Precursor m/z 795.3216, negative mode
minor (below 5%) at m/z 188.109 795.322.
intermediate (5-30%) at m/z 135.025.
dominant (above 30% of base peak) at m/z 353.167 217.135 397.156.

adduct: [2M-H]-
formula: C22H23FN2O4
groups: carboxylic acid; amide; benzene ring; piperidine; aryl fluoride
smiles: O=C(NC(C(=O)O)c1ccccc1)C1CCCN(C(=O)Cc2ccc(F)cc2)C1
instrument: Bruker timsTOF Pro 2
collision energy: stepped 20/40/60 eV
ccs: 273.6
